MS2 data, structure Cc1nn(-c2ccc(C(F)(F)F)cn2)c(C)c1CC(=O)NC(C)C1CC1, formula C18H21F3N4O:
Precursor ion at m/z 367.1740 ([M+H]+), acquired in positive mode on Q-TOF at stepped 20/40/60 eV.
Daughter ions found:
# large (above 30% of base peak)
254.0903 [C12H11F3N3+]; 299.1117 [C13H14F3N4O+]; 367.1750 [C18H22F3N4O+]
# medium (5-30%)
69.0704 [C5H9+]; 86.0969 [C5H12N+]; 146.0222 [C6H3F3N+]; 213.0641; 227.0796; 237.0638 [C12H8F3N2+]; 282.0848 [C13H11F3N3O+]
# small (below 5%)
187.0479; 199.0486
CCS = 192.3
